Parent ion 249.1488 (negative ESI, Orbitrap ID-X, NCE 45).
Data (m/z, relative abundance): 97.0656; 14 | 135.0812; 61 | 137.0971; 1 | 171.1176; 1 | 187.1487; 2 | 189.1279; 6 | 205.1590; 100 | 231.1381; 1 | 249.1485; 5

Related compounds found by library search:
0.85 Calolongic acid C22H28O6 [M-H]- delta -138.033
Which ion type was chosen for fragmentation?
[M-H]-
What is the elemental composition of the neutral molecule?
C15H22O3
Write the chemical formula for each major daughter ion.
205.1590 C14H21O-, 189.1279 C13H17O-, 135.0812 C9H11O-, 97.0656 C6H9O-
What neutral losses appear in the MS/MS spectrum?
CO2 (carbon dioxide) to 205.1590
What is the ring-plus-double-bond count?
5
Assigned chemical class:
Prenol lipids / Sesquiterpenoids
Substructures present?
carboxylic acid; alcohol
Structural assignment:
C=C(C(=O)O)C1CCC2(C)CCCC(=C)C2C1O
